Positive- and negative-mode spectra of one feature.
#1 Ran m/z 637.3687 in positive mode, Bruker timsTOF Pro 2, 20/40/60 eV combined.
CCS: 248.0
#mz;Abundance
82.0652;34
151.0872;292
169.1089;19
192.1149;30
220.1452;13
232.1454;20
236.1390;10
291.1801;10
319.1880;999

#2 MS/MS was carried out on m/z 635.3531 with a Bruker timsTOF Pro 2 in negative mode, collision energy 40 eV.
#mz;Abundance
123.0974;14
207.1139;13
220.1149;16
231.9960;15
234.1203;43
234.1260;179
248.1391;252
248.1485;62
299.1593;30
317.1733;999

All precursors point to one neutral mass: 318.1807 from 637.3687 as [2M+H]+; 318.1802 from 635.3531 as [2M-H]-.
1. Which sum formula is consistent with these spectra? C15H22N6O2
2. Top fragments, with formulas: from the [2M-H]- precursor, 317.1733 C15H21N6O2-, 248.1391 C13H18N3O2-, 234.1260 C12H16N3O2-
3. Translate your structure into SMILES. CC(C)(C)c1cc(C(=O)N2CCC(O)(Cn3ccnn3)C2)[nH]n1
